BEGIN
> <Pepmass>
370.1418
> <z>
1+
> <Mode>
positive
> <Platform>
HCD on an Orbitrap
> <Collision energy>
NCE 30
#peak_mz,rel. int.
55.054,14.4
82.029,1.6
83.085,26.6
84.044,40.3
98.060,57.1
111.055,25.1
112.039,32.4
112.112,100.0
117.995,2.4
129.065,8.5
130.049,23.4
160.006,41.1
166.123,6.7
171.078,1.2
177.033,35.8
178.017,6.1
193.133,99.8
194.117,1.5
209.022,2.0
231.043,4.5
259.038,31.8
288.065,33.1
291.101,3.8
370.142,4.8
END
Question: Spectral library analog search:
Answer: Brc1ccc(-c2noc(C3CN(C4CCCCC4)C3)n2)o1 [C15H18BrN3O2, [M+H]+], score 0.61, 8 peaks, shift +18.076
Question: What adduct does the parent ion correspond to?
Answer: [M+H]+
Question: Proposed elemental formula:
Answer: C16H23N3O5S
Question: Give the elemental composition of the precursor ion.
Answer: C16H24N3O5S+
Question: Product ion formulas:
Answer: 193.133 C11H17N2O+; 112.112 C7H14N+; 98.060 C5H8NO+
Question: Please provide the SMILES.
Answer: O=C(NS(=O)(=O)c1c(C)noc1C)C1CC(=O)N(C2CCCCC2)C1
